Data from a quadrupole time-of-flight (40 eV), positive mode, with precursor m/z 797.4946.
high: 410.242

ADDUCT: [2M+Na]+
NEUTRAL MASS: 387.2522
FORMULA: C22H33N3O3
FRAGMENTS: 410.242 C22H33N3NaO3+
